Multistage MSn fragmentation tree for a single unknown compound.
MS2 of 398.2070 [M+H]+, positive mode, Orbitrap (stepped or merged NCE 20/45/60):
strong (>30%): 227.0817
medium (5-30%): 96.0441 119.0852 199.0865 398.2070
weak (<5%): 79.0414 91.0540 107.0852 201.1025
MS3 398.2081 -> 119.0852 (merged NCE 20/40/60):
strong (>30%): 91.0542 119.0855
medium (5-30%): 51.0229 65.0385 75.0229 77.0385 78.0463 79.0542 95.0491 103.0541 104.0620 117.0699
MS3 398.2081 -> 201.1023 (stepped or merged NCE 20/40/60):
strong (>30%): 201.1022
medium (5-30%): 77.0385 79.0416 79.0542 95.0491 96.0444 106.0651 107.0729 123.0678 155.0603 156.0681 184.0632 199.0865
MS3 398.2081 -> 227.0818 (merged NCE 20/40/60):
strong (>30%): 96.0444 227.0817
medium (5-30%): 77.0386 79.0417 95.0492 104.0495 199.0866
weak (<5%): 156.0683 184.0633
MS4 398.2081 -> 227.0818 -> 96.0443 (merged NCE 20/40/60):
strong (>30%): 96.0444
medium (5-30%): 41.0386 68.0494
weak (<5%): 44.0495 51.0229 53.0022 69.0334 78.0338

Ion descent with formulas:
C22H28N3O4+ -(C13H17N3O4)-> C9H11+
C22H28N3O4+ -(C10H15NO3)-> C12H13N2O+
C22H28N3O4+ -(C9H17NO2)-> C13H11N2O2+ -(C8H5NO)-> C5H6NO+
Question: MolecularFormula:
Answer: C22H27N3O4
Question: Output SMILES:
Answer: Cc1cc(Oc2ccncc2)ccc1NC(=O)NCC12CCC(CO)(CC1)OC2
